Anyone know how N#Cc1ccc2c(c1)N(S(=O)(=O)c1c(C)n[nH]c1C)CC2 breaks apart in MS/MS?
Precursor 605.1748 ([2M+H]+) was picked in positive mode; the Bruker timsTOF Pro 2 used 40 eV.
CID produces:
144.069 = 10 (C9H8N2+) | 159.023 = 15 | 161.038 = 3 (C5H9N2O2S+) | 303.091 = 100 (C14H15N4O2S+)
